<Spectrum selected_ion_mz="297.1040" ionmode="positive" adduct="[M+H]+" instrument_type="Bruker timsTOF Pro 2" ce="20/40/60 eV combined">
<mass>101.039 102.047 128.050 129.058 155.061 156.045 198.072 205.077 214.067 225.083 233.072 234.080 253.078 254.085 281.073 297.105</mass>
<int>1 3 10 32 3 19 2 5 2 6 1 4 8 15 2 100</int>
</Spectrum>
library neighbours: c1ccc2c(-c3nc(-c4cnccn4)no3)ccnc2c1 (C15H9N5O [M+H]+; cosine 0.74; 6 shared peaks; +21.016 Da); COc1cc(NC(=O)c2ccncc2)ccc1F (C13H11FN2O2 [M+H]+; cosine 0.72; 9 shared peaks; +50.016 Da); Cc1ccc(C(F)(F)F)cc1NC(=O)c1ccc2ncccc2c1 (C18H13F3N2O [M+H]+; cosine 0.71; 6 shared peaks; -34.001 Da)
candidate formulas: C11H21ClN2O3S (+2.0 ppm), C17H13FN2O2 (+2.1 ppm), C7H11F3N8O2 (+3.4 ppm), C9H18ClFN6S (-6.4 ppm); 40 CHNOPSFCl formulas within 10 ppm
formula: C17H13FN2O2
precursor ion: C17H14FN2O2+
fragments: 254.085 C15H11FN2O+, 253.078 C15H10FN2O+, 156.045 C7H7FNO2+, 128.050 C6H7FNO+
name: N-(2-fluoro-5-methoxyphenyl)quinoline-6-carboxamide
smiles: COc1ccc(F)c(NC(=O)c2ccc3ncccc3c2)c1
